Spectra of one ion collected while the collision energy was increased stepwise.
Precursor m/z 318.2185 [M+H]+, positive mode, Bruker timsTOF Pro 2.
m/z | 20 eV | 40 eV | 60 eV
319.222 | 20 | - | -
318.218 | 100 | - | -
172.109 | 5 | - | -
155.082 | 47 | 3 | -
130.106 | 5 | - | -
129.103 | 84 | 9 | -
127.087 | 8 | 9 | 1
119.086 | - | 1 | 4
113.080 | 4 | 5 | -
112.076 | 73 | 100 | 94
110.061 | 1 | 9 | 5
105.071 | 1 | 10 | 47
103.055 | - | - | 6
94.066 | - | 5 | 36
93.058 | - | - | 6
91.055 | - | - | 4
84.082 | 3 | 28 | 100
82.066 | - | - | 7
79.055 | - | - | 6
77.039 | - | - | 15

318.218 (C18H28N3O2+) dominates at low energy and 84.082 (C5H10N+) at high energy.
- Which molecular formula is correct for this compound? C18H27N3O2
- Structure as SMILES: Cc1cccc(C(C)(C)CNC(=O)N2CCC(C(N)=O)CC2)c1
- Which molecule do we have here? N1-[2-methyl-2-(3-methylphenyl)propyl]piperidine-1,4-dicarboxamide
